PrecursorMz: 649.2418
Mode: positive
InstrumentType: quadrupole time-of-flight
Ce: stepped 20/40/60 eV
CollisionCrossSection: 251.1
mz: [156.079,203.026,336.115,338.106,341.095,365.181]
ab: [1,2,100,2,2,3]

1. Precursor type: [2M+Na]+
2. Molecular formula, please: C17H19N3OS
3. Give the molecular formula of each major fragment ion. 336.115 C17H19N3NaOS+
4. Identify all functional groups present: urea, benzene ring, thiazole
5. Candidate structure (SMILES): O=C(NCc1nc(C2CC2)cs1)NC1Cc2ccccc2C1
6. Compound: 3-[(4-cyclopropyl-1,3-thiazol-2-yl)methyl]-1-(2,3-dihydro-1H-inden-2-yl)urea
